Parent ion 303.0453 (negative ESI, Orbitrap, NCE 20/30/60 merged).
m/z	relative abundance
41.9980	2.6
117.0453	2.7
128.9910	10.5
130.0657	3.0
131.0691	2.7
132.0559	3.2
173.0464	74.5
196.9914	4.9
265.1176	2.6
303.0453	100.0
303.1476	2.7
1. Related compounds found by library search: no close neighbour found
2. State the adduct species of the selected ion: [M-H]-
3. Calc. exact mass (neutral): 304.0527
4. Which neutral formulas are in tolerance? C14H10ClFN4O (-0.5 ppm), C14H9F5O2 (+1.0 ppm), C12H14F2N2OS2 (+3.3 ppm); 37 CHNOPSFCl formulas within 5 ppm
5. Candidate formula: C14H10ClFN4O
6. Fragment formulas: 173.0464 C8H5N4O-; 132.0559 C7H6N3-; 128.9910 C6H3ClF-
7. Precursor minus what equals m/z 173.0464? C6H4ClF
8. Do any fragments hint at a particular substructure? 41.9980 = cyanate
9. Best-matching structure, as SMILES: Fc1ccc(Cl)c(C(=O)Nc2nnc3cc(C)ccn23)c1
